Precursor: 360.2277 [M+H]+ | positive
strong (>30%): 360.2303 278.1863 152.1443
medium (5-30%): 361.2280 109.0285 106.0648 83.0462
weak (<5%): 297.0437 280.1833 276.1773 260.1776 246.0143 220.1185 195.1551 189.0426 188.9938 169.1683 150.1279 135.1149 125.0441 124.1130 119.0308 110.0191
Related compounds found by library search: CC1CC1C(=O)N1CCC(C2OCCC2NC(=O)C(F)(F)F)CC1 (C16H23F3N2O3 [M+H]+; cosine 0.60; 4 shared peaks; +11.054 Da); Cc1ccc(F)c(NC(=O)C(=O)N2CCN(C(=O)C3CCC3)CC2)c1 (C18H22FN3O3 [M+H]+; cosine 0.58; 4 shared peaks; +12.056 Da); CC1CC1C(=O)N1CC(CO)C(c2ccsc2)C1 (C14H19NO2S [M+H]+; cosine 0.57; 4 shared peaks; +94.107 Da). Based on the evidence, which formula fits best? C20H29N3O3. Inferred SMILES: CC1CC1C(=O)N1CCC2(CCCC2CNC(=O)Cc2ccon2)CC1. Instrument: Bruker timsTOF Pro 2. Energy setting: 20/40/60 eV combined. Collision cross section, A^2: 177.5.
